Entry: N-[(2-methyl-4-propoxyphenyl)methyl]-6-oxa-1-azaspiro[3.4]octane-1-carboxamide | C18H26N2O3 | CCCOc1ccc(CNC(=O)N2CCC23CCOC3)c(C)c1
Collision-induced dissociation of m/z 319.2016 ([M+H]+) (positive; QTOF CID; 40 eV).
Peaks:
strong (>30%): 121.065
medium (5-30%): 97.065 163.112
weak (<5%): 112.076 140.071 69.070 95.049 77.039 79.055
Collision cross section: 187.3
